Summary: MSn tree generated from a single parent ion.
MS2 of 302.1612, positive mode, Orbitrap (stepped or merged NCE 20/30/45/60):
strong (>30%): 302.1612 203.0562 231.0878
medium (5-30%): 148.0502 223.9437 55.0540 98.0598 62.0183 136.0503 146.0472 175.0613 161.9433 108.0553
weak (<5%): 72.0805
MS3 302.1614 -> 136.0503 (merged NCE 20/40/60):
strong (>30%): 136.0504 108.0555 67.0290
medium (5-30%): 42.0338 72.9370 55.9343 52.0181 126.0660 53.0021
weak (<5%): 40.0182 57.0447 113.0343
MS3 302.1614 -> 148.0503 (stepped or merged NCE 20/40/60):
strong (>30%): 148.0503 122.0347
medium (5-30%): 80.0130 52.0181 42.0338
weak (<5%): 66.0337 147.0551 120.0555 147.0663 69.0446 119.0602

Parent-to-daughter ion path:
C15H20N5O2+ -(C9H14N2O)-> C6H6N3O+
C15H20N5O2+ -(C8H14N2O)-> C7H6N3O+
ADDUCT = [M+H]+
FORMULA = C15H19N5O2
SMILES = CCOc1ccc(-n2ncc(C(=O)N3CCCC3)c2C)nn1
